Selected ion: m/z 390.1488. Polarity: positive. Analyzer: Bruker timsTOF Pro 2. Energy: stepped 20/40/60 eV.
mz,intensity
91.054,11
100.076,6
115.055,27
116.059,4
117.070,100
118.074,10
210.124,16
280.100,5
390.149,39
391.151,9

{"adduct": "[M+H]+", "formula": "C19H23N3O4S", "name": "N-{[(2R,5S)-5-(3-cyclopropyl-1,2,4-oxadiazol-5-yl)oxolan-2-yl]methyl}-2,3-dihydro-1H-indene-2-sulfonamide", "smiles": "C1(c2noc(C3CCC(CNS(=O)(=O)C4Cc5ccccc5C4)O3)n2)CC1"}
